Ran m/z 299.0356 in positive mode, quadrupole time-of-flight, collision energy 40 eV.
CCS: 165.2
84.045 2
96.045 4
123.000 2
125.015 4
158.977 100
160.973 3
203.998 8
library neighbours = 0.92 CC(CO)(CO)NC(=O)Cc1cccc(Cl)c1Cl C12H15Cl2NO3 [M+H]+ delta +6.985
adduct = [M+H]+
formula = C13H12Cl2N2O2
precursor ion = C13H13Cl2N2O2+
rdbe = 8
smiles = Clc1cccc(Cl)c1CC(=O)NCc1cnoc1C
